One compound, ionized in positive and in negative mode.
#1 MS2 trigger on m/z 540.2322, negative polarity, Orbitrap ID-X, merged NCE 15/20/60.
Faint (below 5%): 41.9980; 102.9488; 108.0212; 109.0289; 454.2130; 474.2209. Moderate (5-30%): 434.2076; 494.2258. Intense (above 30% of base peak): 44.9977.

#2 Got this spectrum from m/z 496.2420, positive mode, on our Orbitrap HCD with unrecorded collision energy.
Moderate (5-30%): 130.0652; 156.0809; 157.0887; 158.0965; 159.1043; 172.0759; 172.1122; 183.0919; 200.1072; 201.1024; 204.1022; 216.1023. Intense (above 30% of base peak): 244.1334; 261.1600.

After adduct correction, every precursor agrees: 495.2340 from 540.2322 as [M+HCOO]-; 495.2347 from 496.2420 as [M+H]+.
FORMULA	C25H32F3N3O4
FRAGMENTS	from the [M+H]+ precursor, 261.1600 C15H21N2O2+; 244.1334 C15H18NO2+; 201.1024 C12H13N2O+; 200.1072 C13H14NO+; 172.1122 C12H14N+
NAME	Silodosin
SMILES	CC(Cc1cc2c(c(C(N)=O)c1)N(CCCO)CC2)NCCOc1ccccc1OCC(F)(F)F
